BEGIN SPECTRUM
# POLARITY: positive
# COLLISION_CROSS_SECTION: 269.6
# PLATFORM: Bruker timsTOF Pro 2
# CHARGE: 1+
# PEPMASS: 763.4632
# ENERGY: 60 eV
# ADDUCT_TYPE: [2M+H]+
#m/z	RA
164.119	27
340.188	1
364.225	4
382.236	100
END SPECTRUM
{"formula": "C20H27N7O", "fragments": "382.236 C20H28N7O+; 364.225 C20H26N7+; 164.119 C9H14N3+", "smiles": "Cc1cc(C(=O)NCCc2nnc3n2CCCCC3)c2cnn(C(C)C)c2n1"}
